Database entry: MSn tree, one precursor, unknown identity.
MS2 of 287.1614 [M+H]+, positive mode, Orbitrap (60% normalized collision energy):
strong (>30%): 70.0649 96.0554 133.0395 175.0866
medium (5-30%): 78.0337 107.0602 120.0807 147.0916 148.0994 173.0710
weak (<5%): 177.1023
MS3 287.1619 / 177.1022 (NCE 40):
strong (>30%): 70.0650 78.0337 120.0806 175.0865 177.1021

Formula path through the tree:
C14H19N6O+, minus C4H6N4 gives C10H13N2O+
{"formula": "C14H18N6O", "smiles": "Cn1ncc(CNC(=O)c2ccc(N3CCCC3)nc2)n1"}
